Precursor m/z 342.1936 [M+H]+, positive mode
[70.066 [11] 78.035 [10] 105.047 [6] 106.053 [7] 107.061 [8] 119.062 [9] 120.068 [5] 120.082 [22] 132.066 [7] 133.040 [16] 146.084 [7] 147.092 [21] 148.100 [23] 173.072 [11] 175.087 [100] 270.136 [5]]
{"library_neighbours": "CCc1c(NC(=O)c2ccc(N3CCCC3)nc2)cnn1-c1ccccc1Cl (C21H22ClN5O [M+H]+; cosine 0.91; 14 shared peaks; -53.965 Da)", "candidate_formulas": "C18H23N5O2 (+3.4 ppm), C15H33ClNO3P (-6.8 ppm), C15H29F2NO3S (+7.9 ppm), C23H23N3 (-8.4 ppm); 31 CHNOPSFCl formulas within 10 ppm", "formula": "C18H23N5O2", "smiles": "O1CCCC1Cn1cc(NC(=O)c2ccc(N3CCCC3)nc2)cn1", "instrument": "Bruker timsTOF Pro 2", "collision_energy": "60 eV", "ccs": "182.5"}
